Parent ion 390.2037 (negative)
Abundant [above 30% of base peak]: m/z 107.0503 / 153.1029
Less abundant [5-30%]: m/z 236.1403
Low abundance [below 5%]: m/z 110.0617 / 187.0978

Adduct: [M+HCOO]-
Candidate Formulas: C19H27N3O3 (+0.7 ppm), C9H28FN9O2S (-4.6 ppm), C19H30ClF2N (+5.8 ppm); 27 CHNOPSFCl formulas within 10 ppm
Formula: C19H27N3O3
Fragments: 236.1403 C12H18N3O2-, 153.1029 C8H13N2O-, 110.0617 C6H8NO-, 107.0503 C7H7O-
Groups: amide, urea, benzene ring, pyrrolidine
Smiles: c1(C)cccc(OCC(C)NC(=O)N2CC3CCCC3(C(N)=O)C2)c1
Instrument: Bruker timsTOF Pro 2
Collision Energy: 40 eV
Ccs: 198.0
